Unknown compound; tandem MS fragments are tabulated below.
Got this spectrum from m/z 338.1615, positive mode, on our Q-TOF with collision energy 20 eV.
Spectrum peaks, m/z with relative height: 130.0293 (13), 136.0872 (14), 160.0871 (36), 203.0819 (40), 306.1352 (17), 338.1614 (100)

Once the [M+H]+ adduct is accounted for, M = 338.1615 - 1.0073 = 337.1542 Da.
38 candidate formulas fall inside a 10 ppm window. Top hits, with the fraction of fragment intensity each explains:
C18H19N5O2 +1.0 ppm, 100%
C15H20FN5O3 -2.4 ppm, 100%
C18H27NOS2 +2.4 ppm, 100%
C16H24N3O3P -3.9 ppm, 100%
Equal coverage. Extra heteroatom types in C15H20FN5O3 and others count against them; C18H19N5O2 stands (+1.0 ppm, RDBE 12).
Diagnostic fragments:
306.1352 C17H16N5O+, loss of methanol (CH4O)
203.0819 C11H11N2O2+, loss of C7H9N3
160.0871 C9H10N3+, loss of C9H10N2O2
136.0872 C7H10N3+, loss of C11H10N2O2
130.0293 C8H4NO+, loss of C10H16N4O
Everything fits N1(C(=O)c2ccc(C#N)cc2)CC(OC)CC1c1nc(C2CC2)n[nH]1, a C18H19N5O2 molecule.
